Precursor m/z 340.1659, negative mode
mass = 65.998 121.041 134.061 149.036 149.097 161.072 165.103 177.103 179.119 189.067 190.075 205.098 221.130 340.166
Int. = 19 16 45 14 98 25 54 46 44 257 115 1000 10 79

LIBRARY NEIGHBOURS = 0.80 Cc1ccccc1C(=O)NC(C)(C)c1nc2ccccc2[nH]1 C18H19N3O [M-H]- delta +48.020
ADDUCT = [M-H]-
CANDIDATE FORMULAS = C19H23N3O3 (-2.2 ppm), C19H26ClF2N (+2.9 ppm), C12H28FN5OS2 (+3.7 ppm), C13H28ClN3O5 (+4.2 ppm); 21 CHNOPSFCl formulas within 5 ppm
FORMULA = C19H23N3O3
FRAGMENTS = 205.098 C11H13N2O2-, 190.075 C10H10N2O2-, 189.067 C10H9N2O2-
RDBE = 10
SMILES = c1(=O)cc(C(C)(C)C)nc(C)n1CC(=O)Nc1cccc(C(C)=O)c1
INSTRUMENT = Orbitrap ID-X, MSn scans merged into one pseudo-MS2
COLLISION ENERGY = NCE 20/30/40/60 merged
